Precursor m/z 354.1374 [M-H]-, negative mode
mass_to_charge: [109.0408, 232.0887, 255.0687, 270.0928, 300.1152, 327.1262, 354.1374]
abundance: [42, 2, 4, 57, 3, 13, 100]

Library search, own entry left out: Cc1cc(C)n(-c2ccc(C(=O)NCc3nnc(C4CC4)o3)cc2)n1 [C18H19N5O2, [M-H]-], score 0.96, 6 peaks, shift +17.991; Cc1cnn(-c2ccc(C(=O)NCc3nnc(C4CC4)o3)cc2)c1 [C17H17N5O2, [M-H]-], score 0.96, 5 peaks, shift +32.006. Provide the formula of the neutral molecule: C18H18FN5O2. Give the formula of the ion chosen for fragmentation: C18H17FN5O2-. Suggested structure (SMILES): n1nc(CNC(=O)c2ccc(-n3nc(C)cc3C)c(F)c2)oc1C1CC1. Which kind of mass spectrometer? Bruker timsTOF Pro 2. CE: 20/40/60 eV combined. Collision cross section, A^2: 196.8.
